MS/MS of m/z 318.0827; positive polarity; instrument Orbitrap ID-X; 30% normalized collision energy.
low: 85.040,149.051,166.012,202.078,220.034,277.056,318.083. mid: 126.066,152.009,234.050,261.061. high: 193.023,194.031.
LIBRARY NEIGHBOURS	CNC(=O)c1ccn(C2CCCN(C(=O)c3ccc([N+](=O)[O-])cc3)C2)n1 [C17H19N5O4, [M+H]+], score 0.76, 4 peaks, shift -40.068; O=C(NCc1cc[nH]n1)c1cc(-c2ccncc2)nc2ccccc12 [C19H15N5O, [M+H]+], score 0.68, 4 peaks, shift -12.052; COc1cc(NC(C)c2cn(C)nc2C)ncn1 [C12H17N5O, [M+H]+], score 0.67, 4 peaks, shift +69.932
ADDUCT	[M+H]+
FORMULA	C14H12FN5OS
FRAGMENTS	194.031 C9H7FN2S+; 193.023 C9H6FN2S+; 126.066 C5H8N3O+
CLASS	Azoles / Thiazoles
SMILES	n1c(-c2ccc(F)cc2)csc1NN=C(C)c1nonc1C
